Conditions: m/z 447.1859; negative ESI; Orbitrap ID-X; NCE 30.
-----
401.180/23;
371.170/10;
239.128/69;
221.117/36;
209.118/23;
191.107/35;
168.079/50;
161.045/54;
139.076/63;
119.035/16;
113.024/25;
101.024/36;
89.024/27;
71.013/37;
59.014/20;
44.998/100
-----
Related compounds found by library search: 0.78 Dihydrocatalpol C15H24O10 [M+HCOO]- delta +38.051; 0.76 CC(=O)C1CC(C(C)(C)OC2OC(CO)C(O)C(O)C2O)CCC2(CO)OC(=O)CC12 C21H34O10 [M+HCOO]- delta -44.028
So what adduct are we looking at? [M+HCOO]-
Provide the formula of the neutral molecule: C19H30O9
What's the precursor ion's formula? C20H31O11-
Substructure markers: 113.024 = hexuronic-acid or hexose ring fragment
Number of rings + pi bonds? 5
Which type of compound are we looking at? Fatty acyl glycosides
Metabolite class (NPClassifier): Terpenoids / Apocarotenoids / Megastigmanes
Which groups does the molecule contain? ketone; alcohol; glycoside
Putative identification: Spionoside B
Putative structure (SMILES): CC(C=CC1(O)C2(C)COC1(C)CC(=O)C2)OC1OC(CO)C(O)C(O)C1O
Has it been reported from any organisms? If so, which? Capparis spinosa, Capparis flavicans
